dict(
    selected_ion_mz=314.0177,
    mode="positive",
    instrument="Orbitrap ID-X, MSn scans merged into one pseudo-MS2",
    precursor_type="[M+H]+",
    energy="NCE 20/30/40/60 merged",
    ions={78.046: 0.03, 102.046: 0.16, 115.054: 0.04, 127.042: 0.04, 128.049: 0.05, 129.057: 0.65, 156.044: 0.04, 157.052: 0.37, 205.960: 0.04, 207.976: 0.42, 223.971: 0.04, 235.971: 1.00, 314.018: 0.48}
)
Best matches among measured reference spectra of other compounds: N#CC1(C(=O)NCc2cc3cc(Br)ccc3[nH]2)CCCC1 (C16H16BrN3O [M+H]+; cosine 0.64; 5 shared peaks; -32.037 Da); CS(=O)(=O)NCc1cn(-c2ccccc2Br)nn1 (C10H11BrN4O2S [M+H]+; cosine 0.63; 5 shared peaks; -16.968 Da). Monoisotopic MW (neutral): 313.0102. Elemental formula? C16H12BrNO. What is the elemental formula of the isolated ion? C16H13BrNO+. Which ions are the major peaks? 235.971 C10H7BrNO+, 207.976 C9H7BrN+, 205.960 C9H5BrN+, 157.052 C10H7NO+, 156.044 C10H6NO+, 129.057 C9H7N+, 128.049 C9H6N+, 127.042 C9H5N+. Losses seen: C6H6 (benzene) to 235.971. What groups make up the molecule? benzene ring; pyridine; aryl bromide. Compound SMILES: O=c1[nH]c2ccc(Br)cc2cc1Cc1ccccc1.
